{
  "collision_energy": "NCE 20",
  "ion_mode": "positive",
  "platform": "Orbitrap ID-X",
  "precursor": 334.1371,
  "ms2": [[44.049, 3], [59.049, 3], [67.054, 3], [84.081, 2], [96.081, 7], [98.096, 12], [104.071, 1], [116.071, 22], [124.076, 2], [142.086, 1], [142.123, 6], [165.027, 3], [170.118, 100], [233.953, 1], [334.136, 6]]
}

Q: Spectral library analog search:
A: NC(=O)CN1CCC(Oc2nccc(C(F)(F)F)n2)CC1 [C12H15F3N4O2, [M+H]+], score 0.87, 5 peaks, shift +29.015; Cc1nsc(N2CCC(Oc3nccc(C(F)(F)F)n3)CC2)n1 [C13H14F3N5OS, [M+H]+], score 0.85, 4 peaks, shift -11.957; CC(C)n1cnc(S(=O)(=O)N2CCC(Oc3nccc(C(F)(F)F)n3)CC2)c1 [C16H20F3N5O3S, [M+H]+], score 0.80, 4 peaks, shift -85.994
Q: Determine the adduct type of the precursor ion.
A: [M+H]+
Q: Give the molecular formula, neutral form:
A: C14H18F3N3O3
Q: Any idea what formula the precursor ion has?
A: C14H19F3N3O3+
Q: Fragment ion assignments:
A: 170.118 C9H16NO2+; 165.027 C5H4F3N2O+; 142.123 C8H16NO+; 116.071 C5H10NO2+; 98.096 C6H12N+; 96.081 C6H10N+; 67.054 C5H7+
Q: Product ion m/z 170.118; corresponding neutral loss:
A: C5H3F3N2O
Q: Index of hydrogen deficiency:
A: 6
Q: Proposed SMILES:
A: CCOCC(=O)N1CCC(Oc2nccc(C(F)(F)F)n2)CC1
